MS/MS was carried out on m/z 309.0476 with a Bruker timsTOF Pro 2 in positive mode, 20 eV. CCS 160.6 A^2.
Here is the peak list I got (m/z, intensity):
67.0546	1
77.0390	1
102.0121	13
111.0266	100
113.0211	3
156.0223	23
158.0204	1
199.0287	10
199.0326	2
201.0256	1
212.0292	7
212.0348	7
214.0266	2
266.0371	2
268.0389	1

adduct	[M+H-NH3]+
formula	C12H15N5O2S2
smiles	N(C(N)=O)C(=O)CCSc1nncn1CCc1cccs1
